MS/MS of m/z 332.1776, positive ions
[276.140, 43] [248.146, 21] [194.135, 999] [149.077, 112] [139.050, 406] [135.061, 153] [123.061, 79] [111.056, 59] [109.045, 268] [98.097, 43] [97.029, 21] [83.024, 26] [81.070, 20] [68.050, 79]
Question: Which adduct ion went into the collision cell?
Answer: [M+H]+
Question: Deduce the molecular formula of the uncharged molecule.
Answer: C18H22FN3O2
Question: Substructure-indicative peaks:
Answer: 109.045 = fluorobenzyl
Question: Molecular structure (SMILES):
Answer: c1cc(C2CCCN(C(=O)CCc3nc(C)no3)CC2)ccc1F
Question: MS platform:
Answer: Bruker timsTOF Pro 2
Question: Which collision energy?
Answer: 40 eV
Question: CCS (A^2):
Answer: 177.8
